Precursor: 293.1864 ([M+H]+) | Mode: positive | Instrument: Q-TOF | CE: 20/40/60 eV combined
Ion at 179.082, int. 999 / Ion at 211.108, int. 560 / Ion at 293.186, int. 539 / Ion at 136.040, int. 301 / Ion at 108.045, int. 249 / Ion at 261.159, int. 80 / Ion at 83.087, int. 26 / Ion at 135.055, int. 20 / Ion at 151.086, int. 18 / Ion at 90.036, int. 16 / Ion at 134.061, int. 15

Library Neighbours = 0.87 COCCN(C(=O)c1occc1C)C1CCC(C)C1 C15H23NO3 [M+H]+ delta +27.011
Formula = C16H24N2O3
Fragments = 211.108 C10H15N2O3+, 179.082 C9H11N2O2+, 136.040 C7H6NO2+
Groups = amide; methoxy; pyridine
Smiles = COCCN(C(=O)c1cc(C)nc(O)c1)C1CCC(C)C1
